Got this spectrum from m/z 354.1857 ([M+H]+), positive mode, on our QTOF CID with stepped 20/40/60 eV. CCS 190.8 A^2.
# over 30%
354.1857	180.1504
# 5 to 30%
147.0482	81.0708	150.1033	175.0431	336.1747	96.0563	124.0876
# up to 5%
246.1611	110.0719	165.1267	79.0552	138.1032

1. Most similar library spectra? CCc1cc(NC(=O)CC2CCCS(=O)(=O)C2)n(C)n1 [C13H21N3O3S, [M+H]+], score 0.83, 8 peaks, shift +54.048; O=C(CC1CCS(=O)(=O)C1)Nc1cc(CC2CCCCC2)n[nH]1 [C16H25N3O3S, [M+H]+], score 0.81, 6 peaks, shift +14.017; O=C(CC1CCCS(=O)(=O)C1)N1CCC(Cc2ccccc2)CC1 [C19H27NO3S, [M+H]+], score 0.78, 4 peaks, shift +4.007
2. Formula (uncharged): C17H27N3O3S
3. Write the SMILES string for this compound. CC1(C)C(c2cc(NC(=O)CC3CCCS(=O)(=O)C3)[nH]n2)C1(C)C
4. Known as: 2-(1,1-dioxo-1lambda6-thian-3-yl)-N-[3-(2,2,3,3-tetramethylcyclopropyl)-1H-pyrazol-5-yl]acetamide
